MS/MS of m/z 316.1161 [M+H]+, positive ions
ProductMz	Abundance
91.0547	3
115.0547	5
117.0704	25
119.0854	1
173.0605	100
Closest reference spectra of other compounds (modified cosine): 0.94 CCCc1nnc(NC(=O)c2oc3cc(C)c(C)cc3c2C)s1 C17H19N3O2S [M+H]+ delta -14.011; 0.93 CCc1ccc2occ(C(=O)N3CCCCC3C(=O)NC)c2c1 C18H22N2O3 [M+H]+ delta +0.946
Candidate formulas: C15H16F3NO3 (+1.9 ppm), C9H18FN3O8 (+3.3 ppm), C13H21N3O2S2 (+4.1 ppm), C8H19F2N7S2 (-7.4 ppm); 49 CHNOPSFCl formulas within 10 ppm
Formula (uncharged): C15H16F3NO3
Report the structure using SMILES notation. Cc1cc2cc(C(=O)NCCC(O)C(F)(F)F)oc2cc1C
Instrument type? Bruker timsTOF Pro 2
CE: 40 eV
Collision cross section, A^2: 171.2
